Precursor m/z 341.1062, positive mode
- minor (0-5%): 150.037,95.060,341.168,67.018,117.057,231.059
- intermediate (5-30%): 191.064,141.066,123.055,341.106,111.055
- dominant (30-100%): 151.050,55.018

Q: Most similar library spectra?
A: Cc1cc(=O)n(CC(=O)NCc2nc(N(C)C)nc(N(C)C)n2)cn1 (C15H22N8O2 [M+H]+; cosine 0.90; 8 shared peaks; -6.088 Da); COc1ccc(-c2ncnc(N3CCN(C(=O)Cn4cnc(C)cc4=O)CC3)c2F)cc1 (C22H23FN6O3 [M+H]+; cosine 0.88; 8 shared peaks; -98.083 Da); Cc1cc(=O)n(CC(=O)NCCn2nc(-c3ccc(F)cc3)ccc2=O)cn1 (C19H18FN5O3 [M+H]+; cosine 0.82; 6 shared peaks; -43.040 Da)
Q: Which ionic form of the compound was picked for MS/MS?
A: [M+H]+
Q: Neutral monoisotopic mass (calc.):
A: 340.0994
Q: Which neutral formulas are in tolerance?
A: C7H20ClF2N6O3P (-0.5 ppm), C17H16N4O2S (-1.4 ppm), C11H15F3N4O5 (-1.6 ppm), C12H22ClF4O2P (+2.1 ppm); 43 CHNOPSFCl formulas within 5 ppm
Q: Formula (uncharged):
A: C17H16N4O2S
Q: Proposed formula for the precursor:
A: C17H17N4O2S+
Q: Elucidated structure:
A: Cc1cc(=O)n(CC(=O)Nc2ccccc2-c2csc(C)n2)cn1
Q: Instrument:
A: Orbitrap ID-X
Q: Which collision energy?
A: NCE 15/20/60 merged
